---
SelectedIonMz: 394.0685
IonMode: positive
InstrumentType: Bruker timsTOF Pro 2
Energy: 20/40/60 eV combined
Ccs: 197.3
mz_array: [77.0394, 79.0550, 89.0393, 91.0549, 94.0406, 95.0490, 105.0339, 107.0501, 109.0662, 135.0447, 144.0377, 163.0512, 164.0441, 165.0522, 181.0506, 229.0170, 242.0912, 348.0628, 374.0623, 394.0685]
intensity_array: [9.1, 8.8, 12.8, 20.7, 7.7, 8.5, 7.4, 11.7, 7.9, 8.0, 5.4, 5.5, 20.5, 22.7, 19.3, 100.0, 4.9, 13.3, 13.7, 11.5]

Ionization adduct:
[M+H]+
Provide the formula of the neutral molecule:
C14H14F3N3O5S
Write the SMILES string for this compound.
COc1ccc(CC(=O)O)cc1S(=O)(=O)Nc1cn(C)nc1C(F)(F)F
